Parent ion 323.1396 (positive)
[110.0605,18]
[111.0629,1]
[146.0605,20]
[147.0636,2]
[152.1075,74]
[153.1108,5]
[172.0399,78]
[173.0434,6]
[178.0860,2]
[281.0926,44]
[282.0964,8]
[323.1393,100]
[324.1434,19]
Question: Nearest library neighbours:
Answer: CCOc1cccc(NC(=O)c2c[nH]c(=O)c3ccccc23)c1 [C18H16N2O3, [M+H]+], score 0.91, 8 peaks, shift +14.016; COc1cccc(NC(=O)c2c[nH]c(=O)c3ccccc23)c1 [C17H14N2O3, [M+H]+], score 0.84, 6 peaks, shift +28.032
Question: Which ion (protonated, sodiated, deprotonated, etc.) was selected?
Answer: [M+H]+
Question: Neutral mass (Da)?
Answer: 322.1317
Question: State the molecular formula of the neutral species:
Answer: C19H18N2O3
Question: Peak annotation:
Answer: 281.0926 C16H13N2O3+, 172.0399 C10H6NO2+, 152.1075 C9H14NO+
Question: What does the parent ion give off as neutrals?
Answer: C3H6 (propene) to 281.0926
Question: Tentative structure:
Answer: CCCOc1cccc(NC(=O)c2c[nH]c(=O)c3ccccc23)c1
Question: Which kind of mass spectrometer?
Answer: Bruker timsTOF Pro 2
Question: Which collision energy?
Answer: 20 eV
Question: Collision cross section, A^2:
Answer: 182.6
